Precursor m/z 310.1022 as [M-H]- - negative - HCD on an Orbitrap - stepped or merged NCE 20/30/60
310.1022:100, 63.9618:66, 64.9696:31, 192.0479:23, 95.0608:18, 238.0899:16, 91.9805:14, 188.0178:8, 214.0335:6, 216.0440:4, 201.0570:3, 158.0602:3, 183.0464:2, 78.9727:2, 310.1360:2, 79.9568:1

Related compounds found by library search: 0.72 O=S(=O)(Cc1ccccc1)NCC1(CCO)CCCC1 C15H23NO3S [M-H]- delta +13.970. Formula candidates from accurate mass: C12H20F2NO4P (-1.0 ppm), C14H18FN3O2S (-2.9 ppm), C14H15F6N (-4.5 ppm); 20 CHNOPSFCl formulas within 5 ppm. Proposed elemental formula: C14H18FN3O2S. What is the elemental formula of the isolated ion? C14H17FN3O2S-. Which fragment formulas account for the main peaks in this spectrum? 95.0608 C5H7N2-, 64.9696 HO2S-, 63.9618 O2S-. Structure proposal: c1ccc(F)cc1CS(=O)(=O)NCCn1nc(C)cc1C.
